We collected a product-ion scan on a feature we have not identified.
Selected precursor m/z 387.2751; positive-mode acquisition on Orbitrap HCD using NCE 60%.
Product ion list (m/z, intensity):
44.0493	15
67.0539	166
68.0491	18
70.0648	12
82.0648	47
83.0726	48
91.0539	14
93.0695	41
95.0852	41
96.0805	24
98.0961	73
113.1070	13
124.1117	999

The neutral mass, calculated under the [M+H]+ assumption, is 387.2751 - 1.0073 = 386.2678 Da.
5 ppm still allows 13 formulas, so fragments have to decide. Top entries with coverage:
C22H34N4O2 -0.9 ppm, 100%
C17H35ClN8 +1.3 ppm, 100%
C15H34N10S -2.7 ppm, 100%
C15H31FN10O +3.1 ppm, 100%
C19H35FN4O3 -3.9 ppm, 100%
Coverage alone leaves C22H34N4O2 and C17H35ClN8 tied. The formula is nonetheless C22H34N4O2 (-0.9 ppm, RDBE 8).
Consistent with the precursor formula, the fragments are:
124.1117 C8H14N+, loss of C14H21N3O2
98.0961 C6H12N+, loss of C16H23N3O2
95.0852 C7H11+, loss of C15H24N4O2
93.0695 C7H9+, loss of C15H26N4O2
83.0726 C5H9N+, loss of C17H26N3O2
82.0648 C5H8N+, loss of C17H27N3O2
67.0539 C5H7+, loss of C17H28N4O2
Substructure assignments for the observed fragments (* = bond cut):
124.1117 *C1CC2CCC(C1)N2C
93.0695 *Cc1cccc(*)c1
83.0726 *C1CCC(*)N1C
82.0648 *C1CCC(*)N1C
The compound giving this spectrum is N-[2-(3-methoxyphenyl)ethyl]-4-{8-methyl-8-azabicyclo[3.2.1]octan-3-yl}piperazine-1-carboxamide, C22H34N4O2, SMILES COc1cccc(CCNC(=O)N2CCN(C3CC4CCC(C3)N4C)CC2)c1.
